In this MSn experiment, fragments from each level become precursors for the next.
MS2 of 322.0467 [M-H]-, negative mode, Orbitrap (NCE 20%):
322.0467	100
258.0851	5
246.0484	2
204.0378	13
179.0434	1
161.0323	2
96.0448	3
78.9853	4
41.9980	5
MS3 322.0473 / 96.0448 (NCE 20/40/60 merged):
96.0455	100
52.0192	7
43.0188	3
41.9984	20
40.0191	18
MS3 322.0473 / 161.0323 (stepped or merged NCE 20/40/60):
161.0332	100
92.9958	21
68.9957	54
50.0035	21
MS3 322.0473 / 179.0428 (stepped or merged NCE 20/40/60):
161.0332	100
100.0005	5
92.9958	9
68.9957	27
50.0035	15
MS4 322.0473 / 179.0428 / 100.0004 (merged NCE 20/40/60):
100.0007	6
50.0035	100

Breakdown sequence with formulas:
C11H11F3N3O3S-, minus C6H5F3N2O2S gives C5H6NO-
C11H11F3N3O3S-, minus C5H7NO3S gives C6H4F3N2-
Formula	C11H12F3N3O3S
Smiles	Cc1nc(C(=O)NC2CCS(=O)(=O)C2)cc(C(F)(F)F)n1
